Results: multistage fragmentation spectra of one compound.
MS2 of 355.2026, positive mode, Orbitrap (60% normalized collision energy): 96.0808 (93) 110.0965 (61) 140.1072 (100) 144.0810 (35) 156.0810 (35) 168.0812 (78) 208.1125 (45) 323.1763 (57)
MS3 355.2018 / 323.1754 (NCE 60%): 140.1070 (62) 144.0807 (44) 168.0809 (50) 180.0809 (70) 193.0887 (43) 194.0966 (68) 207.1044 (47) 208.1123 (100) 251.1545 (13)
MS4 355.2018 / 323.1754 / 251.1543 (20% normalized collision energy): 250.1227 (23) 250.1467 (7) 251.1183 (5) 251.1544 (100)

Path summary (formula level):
C21H27N2O3+, minus CH4O gives C20H23N2O2+, minus C3H4O2 gives C17H19N2+
Precursor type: [M+H]+. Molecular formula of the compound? C21H26N2O3. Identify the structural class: Aspidospermatan-type alkaloids. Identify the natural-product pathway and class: Alkaloids > Tryptophan alkaloids. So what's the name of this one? Minovincinine. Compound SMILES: C(=O)(OC)C1=C2Nc3ccccc3C23CCN2CCCC(C(C)O)(C1)C23.
